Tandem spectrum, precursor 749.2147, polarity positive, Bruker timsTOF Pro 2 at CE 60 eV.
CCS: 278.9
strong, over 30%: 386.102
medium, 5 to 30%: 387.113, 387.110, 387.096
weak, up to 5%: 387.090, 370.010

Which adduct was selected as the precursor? [2M+Na]+
Anyone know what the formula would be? C19H14FN5O2
